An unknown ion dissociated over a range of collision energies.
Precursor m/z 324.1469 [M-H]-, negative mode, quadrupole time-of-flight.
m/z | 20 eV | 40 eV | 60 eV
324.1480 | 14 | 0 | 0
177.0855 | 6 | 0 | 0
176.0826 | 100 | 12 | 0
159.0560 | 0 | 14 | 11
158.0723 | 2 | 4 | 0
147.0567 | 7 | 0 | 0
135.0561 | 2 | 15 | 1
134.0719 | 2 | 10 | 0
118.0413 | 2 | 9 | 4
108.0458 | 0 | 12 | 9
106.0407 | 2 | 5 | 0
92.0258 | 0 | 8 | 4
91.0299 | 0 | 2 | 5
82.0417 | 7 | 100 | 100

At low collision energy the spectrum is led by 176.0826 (C9H10N3O-); at high energy, 82.0417 (C3H4N3-) takes over.
Question: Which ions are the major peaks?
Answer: 176.0826 C9H10N3O-; 159.0560 C9H7N2O-; 135.0561 C7H7N2O-; 82.0417 C3H4N3-
Question: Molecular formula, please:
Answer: C17H19N5O2
Question: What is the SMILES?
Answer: Cc1ccc(Cn2nccc2NC(=O)NC(C)c2ccncc2)o1
